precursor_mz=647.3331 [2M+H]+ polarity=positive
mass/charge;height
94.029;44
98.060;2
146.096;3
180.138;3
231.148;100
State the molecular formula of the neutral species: C19H21N3O2. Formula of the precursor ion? C38H43N6O4+. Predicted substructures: amide, lactam, benzene ring. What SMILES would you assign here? O=C1CCCN1CCC1CN(C(=O)c2cc[nH]c2)c2ccccc21. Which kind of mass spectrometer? Bruker timsTOF Pro 2. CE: 60 eV. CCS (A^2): 255.3.
